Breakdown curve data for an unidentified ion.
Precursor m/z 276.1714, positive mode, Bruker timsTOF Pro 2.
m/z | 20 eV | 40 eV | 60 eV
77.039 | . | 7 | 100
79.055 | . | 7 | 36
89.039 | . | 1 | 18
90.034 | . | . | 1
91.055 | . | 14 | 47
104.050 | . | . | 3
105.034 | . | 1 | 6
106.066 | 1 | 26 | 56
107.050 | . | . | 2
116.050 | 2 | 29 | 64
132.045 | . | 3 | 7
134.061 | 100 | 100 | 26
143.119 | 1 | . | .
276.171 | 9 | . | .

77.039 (C6H5+) becomes the base peak at high energy, while 134.061 (C8H8NO+) holds that role at low energy.
Adduct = [M+H]+
Fragments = 134.061 C8H8NO+, 116.050 C8H6N+, 106.066 C7H8N+, 91.055 C7H7+, 89.039 C7H5+, 79.055 C6H7+, 77.039 C6H5+
Formula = C15H21N3O2
Smiles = N1(C(=O)CC)CCC(NC(=O)c2ccccc2NC)C1
